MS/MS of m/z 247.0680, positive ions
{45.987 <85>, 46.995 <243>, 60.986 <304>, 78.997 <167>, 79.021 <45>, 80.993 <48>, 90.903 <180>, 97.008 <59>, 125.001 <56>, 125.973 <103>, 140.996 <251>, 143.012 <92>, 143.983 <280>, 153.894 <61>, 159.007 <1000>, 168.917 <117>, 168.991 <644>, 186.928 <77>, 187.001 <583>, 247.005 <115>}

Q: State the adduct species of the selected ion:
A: [M+H-H2O]+
Q: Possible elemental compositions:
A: C8H16N4O2S2 (-0.7 ppm), C13H10F2N2O2 (+1.0 ppm), C6H10F2N8S (-1.6 ppm), C16H12N2S (-3.1 ppm); 14 CHNOPSFCl formulas within 5 ppm
Q: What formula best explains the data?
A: C13H10F2N2O2
Q: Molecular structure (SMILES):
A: O=C(O)c1nn(-c2cccc(F)c2F)c2c1CCC2
Q: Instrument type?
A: Orbitrap ID-X, MSn scans merged into one pseudo-MS2
Q: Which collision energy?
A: merged NCE 15/20/40/60
